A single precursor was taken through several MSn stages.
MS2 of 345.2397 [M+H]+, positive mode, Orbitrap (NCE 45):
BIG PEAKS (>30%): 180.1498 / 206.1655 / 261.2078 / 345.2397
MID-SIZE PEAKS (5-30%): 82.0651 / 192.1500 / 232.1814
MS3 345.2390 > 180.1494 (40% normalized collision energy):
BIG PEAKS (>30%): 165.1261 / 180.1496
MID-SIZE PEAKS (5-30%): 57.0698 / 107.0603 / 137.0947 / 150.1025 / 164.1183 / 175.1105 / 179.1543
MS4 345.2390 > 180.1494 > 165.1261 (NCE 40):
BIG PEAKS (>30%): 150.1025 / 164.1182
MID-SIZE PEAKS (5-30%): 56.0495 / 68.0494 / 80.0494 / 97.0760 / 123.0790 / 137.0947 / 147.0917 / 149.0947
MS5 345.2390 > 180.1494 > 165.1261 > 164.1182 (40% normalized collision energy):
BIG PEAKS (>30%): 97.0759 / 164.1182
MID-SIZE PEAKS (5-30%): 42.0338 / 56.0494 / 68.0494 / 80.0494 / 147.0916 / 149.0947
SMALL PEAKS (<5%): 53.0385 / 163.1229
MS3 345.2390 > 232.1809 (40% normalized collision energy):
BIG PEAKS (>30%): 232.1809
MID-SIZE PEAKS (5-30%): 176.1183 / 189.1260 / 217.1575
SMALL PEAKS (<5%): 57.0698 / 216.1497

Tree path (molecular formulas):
C18H29N6O+ -(C8H11N3O)-> C10H18N3+ -(CH3)-> C9H15N3+ -(H)-> C9H14N3+
C18H29N6O+ -(C4H7N3O)-> C14H22N3+
1. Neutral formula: C18H28N6O
2. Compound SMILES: c1(C(C)(C)C)nc(CC)cc(N2CCN(Cc3nnc(C)o3)CC2)n1
